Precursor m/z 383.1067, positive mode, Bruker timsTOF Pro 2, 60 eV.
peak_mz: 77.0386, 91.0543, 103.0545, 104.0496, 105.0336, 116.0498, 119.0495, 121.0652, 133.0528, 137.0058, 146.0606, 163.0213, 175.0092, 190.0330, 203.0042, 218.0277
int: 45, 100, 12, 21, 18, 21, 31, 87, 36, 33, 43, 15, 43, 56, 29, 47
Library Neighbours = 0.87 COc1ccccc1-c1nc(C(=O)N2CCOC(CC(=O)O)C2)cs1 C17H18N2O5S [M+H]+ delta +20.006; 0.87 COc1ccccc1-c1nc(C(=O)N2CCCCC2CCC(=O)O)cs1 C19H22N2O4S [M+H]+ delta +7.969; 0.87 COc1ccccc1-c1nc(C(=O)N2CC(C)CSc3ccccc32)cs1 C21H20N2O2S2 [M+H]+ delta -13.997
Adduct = [M+H]+
Formula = C20H18N2O4S
Groups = ester; amide; methoxy; benzene ring; thiazole
Smiles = COC(=O)C(NC(=O)c1csc(-c2ccccc2OC)n1)c1ccccc1
